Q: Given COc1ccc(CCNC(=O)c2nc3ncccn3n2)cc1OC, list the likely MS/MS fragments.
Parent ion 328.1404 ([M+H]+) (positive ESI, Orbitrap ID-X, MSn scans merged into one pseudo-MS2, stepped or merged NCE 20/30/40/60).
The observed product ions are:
| m/z | Relative intensity % |
| --- | --- |
| 77.0384 | 14.2 |
| 78.0463 | 4.6 |
| 79.0540 | 17.0 |
| 91.0541 | 24.6 |
| 95.0490 | 9.8 |
| 96.0804 | 6.4 |
| 103.0540 | 10.6 |
| 105.0696 | 10.7 |
| 107.0489 | 11.2 |
| 118.0411 | 6.0 |
| 119.0489 | 10.9 |
| 121.0645 | 11.5 |
| 133.0645 | 6.8 |
| 134.0723 | 15.0 |
| 135.0438 | 16.0 |
| 150.0673 | 35.2 |
| 165.0457 | 8.2 |
| 165.0908 | 100.0 |
| 219.0930 | 10.1 |
| 328.1388 | 26.9 |
